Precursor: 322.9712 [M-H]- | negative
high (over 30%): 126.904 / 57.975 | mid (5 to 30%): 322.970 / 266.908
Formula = C9H13IN2OS
Neutral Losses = C4H8 (butene) to 266.908
Diagnostic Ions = 126.904 = iodide
Smiles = CCCCSc1nc(=O)c(I)c(C)[nH]1
Name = 2-(butylsulfanyl)-5-iodo-6-methyl-4-pyrimidinol
Instrument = Orbitrap ID-X, MSn scans merged into one pseudo-MS2
Collision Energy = merged NCE 20/30/40/60
